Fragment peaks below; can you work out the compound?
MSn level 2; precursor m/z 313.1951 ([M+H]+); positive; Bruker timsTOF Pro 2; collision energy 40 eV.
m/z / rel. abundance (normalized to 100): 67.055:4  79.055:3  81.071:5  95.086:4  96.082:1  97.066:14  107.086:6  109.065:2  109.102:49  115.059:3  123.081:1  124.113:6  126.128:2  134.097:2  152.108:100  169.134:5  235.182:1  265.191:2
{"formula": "C16H28N2O2S", "smiles": "CSC1(CNC(=O)N2CCC3CCCCC32)CCOCC1"}
